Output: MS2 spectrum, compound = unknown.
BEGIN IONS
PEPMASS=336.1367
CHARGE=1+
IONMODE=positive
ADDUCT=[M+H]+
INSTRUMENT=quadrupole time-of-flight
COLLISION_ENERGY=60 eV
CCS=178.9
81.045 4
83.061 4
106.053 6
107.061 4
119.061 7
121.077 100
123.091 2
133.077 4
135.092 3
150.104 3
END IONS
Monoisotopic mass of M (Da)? 335.1304
Formula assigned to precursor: C16H22N3O3S+
For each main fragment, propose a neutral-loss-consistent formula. 150.104 C8H12N3+; 133.077 C8H9N2+; 121.077 C7H9N2+; 119.061 C7H7N2+; 107.061 C6H7N2+; 106.053 C6H6N2+; 83.061 C4H7N2+; 81.045 C4H5N2+
Peak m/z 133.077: C8H9N2+
Assign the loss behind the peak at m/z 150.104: C8H10O3S
Predicted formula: C16H21N3O3S
Degree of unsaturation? 8
What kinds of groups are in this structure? sulfonamide; benzene ring; imidazole
Best-matching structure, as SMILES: CCOc1cccc(S(=O)(=O)NCC2CCn3ccnc3C2)c1
